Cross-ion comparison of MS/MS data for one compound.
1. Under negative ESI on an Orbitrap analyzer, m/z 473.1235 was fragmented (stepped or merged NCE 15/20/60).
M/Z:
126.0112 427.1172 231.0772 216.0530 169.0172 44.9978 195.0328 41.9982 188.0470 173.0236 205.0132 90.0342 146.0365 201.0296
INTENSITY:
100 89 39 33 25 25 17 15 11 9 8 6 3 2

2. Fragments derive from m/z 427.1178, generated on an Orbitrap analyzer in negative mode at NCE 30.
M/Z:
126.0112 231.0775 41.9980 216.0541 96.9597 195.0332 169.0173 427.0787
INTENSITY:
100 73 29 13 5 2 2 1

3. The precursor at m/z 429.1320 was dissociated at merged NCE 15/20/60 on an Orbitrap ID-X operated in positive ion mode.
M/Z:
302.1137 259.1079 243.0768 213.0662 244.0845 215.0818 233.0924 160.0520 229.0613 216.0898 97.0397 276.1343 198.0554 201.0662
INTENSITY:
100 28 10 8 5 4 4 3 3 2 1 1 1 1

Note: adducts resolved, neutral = 428.1253 from 473.1235 as [M+HCOO]-, 428.1251 from 427.1178 as [M-H]-, 428.1247 from 429.1320 as [M+H]+.
Question: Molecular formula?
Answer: C21H21ClN4O4
Question: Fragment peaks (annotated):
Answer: from the [M-H]- precursor, 231.0775 C12H11N2O3-; 126.0112 C6H5ClN-; 41.9980 CNO-
Question: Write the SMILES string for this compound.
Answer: COc1ccc(-c2ccc(=O)n(CCNC(=O)Nc3ccccc3Cl)n2)cc1OC
